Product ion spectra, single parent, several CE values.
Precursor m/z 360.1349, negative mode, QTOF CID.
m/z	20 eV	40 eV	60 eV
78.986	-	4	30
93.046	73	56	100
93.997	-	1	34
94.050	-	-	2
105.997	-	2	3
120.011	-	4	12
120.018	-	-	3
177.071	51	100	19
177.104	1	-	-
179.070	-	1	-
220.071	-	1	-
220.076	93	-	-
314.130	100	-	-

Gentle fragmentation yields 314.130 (C12H20N5O3S-) as the main ion, while stronger fragmentation makes 93.046 (C5H5N2-) the main ion.
1. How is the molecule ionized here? [M+HCOO]-
2. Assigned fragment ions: 314.130 C12H20N5O3S-; 220.076 C7H14N3O3S-; 177.071 C6H13N2O2S-; 120.011 C3H6NO2S-; 93.997 CH4NO2S-; 93.046 C5H5N2-; 78.986 CH3O2S-
3. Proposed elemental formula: C12H21N5O3S
4. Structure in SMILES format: CC(NC(=O)N1CCCN(S(C)(=O)=O)CC1)c1cn[nH]c1
